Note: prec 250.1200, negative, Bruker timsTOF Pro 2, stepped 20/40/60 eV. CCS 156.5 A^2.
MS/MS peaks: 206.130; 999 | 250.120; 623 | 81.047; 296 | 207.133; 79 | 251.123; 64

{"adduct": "[M-H]-", "formula": "C12H17N3O3", "smiles": "Cn1cncc1C(=O)N1CCCC(C)(C(=O)O)C1"}
